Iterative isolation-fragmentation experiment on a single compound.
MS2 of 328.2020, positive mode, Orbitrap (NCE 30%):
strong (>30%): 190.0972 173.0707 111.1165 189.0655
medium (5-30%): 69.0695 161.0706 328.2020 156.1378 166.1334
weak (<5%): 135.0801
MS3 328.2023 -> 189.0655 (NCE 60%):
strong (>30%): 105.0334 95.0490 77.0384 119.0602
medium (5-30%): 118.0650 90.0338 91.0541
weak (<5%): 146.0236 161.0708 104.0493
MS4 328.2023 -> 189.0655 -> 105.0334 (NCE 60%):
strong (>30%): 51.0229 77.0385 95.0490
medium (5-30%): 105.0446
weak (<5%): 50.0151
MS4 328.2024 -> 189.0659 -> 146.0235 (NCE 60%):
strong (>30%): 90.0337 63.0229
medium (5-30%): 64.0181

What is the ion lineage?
C19H26N3O2+ -(C9H17N)-> C10H9N2O2+ -(C2H5N)-> C8H4NO2+
adduct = [M+H]+
formula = C19H25N3O2
smiles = CC1(C)CCC(C(=O)NCCc2nnc(-c3ccccc3)o2)CC1
